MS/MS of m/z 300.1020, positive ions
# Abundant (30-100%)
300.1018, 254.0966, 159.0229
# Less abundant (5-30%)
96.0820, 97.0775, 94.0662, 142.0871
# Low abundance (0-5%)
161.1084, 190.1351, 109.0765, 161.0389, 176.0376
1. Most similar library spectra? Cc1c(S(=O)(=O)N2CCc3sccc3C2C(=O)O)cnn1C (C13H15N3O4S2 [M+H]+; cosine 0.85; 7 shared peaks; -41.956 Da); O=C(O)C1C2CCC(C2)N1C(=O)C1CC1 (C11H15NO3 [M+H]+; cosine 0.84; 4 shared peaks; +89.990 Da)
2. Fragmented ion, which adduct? [M+H]+
3. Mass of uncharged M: 299.0940
4. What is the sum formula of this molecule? C12H17N3O4S
5. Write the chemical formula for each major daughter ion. 254.0966 C11H16N3O2S+, 159.0229 C5H7N2O2S+, 142.0871 C7H12NO2+, 97.0775 C5H9N2+, 96.0820 C6H10N+, 94.0662 C6H8N+
6. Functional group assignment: carboxylic acid, sulfonamide, pyrazole
7. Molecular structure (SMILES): Cc1n[nH]c(C)c1S(=O)(=O)N1CC2(CCC2)C1C(=O)O
8. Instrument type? Bruker timsTOF Pro 2
9. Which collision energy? 20 eV
10. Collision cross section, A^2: 166.6
